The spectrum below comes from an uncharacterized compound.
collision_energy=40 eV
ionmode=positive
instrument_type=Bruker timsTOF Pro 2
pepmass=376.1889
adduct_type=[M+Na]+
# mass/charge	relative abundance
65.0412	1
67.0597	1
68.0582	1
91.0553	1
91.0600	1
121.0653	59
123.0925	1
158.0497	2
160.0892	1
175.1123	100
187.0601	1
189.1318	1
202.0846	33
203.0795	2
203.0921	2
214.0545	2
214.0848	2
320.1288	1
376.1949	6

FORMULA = C22H27NO3
SMILES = O=C(CCc1ccccc1OC)NC1(c2ccc(OC)cc2)CCCC1
